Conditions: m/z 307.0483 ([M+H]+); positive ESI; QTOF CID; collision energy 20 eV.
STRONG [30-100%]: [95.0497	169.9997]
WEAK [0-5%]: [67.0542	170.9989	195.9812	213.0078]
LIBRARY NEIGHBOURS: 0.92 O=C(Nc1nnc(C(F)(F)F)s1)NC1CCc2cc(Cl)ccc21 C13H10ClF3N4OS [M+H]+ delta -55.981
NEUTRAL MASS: 306.0398
FORMULA: C10H9F3N4O2S
FRAGMENTS: 169.9997 C3H3F3N3S+; 95.0497 C6H7O+
SMILES: CC(NC(=O)Nc1nnc(C(F)(F)F)s1)c1ccco1
NAME: 1-[1-(furan-2-yl)ethyl]-3-[5-(trifluoromethyl)-1,3,4-thiadiazol-2-yl]urea
